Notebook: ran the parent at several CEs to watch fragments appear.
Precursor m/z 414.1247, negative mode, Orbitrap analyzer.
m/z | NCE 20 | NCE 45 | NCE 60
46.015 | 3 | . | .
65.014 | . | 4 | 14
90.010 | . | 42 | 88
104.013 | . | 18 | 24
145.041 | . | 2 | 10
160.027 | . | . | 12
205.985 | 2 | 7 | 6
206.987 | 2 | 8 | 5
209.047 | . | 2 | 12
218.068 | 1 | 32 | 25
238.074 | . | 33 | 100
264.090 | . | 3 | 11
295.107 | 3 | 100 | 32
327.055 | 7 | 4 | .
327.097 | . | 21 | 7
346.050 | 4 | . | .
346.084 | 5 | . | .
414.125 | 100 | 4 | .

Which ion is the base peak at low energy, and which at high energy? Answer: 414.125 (C19H20N5O4S-) and 238.074 (C12H8N5O-), respectively.
- How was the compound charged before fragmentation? [M-H]-
- Exercise: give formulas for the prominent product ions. 264.090 C14H10N5O-; 238.074 C12H8N5O-; 218.068 C9H8N5O2-; 209.047 C11H5N4O-; 160.027 C6H2N5O-; 104.013 C4N4-; 90.010 C4N3-
- Give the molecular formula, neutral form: C19H21N5O4S
- Give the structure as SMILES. N#Cc1c(N2CCOCC2)n[nH]c1NC(=O)c1ccc(S(=O)(=O)CC2CC2)cc1
